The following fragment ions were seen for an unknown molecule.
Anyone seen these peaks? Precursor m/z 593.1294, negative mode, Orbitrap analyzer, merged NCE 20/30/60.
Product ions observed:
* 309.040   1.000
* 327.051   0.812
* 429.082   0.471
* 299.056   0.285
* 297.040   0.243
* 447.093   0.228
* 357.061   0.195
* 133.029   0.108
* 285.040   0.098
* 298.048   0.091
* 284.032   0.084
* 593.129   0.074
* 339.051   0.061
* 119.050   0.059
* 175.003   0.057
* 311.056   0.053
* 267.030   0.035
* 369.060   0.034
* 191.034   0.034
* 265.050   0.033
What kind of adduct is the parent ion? [M-H]-. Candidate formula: C30H26O13. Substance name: Orientin-2''-O-p-trans-coumarate. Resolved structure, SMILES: c1(-c2cc(=O)c3c(O)cc(O)c(C4OC(CO)C(O)C(O)C4OC(=O)C=Cc4ccc(O)cc4)c3o2)ccc(O)c(O)c1.
